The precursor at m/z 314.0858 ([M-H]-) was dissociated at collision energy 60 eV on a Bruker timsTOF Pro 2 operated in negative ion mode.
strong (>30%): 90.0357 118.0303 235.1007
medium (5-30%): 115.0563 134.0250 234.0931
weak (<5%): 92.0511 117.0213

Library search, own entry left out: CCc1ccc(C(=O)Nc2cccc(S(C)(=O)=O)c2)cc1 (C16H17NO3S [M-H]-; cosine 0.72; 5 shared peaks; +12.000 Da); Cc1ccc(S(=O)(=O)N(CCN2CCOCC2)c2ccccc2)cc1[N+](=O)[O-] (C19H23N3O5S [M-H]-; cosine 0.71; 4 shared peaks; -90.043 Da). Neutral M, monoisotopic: 315.0929. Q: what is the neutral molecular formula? C17H17NO3S. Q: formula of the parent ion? C17H16NO3S-. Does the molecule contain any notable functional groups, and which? amide, sulfone, benzene ring. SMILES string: CS(=O)(=O)c1ccc(NC(=O)c2ccc3c(c2)CCC3)cc1.
